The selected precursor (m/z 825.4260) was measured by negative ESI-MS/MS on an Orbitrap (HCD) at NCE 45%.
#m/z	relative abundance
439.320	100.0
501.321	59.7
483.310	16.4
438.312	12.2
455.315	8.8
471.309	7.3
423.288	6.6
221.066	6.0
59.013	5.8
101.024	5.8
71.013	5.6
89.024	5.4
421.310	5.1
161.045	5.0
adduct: [M-H]-
formula: C42H66O16
fragments: 501.321 C30H45O6-; 483.310 C30H43O5-; 439.320 C29H43O3-
class: Prenol lipids / Triterpenoids
smiles: CC1(C)CCC2(C(=O)OC3OC(COC4OC(CO)C(O)C(O)C4O)C(O)C(O)C3O)CCC3(C)C(=CCC4C5(C)CCC(O)C(C)(C(=O)O)C5CCC43C)C2C1O
